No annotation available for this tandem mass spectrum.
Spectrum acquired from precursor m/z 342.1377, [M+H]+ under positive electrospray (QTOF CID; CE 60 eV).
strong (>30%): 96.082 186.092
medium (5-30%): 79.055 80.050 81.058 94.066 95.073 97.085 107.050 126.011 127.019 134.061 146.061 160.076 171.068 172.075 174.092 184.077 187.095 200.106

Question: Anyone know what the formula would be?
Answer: C19H20ClN3O
Question: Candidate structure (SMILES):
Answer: Cc1cccc2nc(C3CCN(Cc4ncccc4Cl)CC3)oc12
Question: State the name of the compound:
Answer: 2-{1-[(3-chloropyridin-2-yl)methyl]piperidin-4-yl}-7-methyl-1,3-benzoxazole
